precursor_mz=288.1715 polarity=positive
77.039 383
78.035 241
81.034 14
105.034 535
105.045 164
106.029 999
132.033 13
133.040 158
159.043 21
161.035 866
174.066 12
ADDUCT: [M+H]+
FORMULA: C16H21N3O2
FRAGMENTS: 161.035 C8H5N2O2+, 133.040 C7H5N2O+, 105.045 C6H5N2+, 78.035 C5H4N+
GROUPS: amide; furan; pyrazole
SMILES: CN(CC1CCCCC1)C(=O)c1cc(-c2ccco2)[nH]n1
INSTRUMENT: Bruker timsTOF Pro 2
COLLISION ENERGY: 60 eV
CCS: 170.5
